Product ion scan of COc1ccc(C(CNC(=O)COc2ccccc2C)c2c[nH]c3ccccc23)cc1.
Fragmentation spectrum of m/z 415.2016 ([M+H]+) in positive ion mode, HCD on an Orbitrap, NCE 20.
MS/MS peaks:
strong (>30%): 298.1440 [C18H20NO3+]
medium (5-30%): 121.0649 [C8H9O+] 150.0914 [C9H12NO+] 162.0915 [C10H12NO+] 241.1224
weak (<5%): 119.0856 [C9H11+] 191.0942 [C11H13NO2+] 250.1224 [C17H16NO+] 270.1490 [C17H20NO2+] 307.1445 [C19H19N2O2+]
